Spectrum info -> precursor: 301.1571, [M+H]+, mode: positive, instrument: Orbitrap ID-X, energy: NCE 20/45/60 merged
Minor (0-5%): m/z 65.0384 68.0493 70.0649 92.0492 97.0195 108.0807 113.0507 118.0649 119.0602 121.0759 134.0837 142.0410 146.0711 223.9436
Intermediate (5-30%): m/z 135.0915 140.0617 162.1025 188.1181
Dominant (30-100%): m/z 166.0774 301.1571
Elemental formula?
C15H17FN6
Which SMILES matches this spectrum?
Fc1cncnc1N1CCN(c2cc(C3CC3)ncn2)CC1
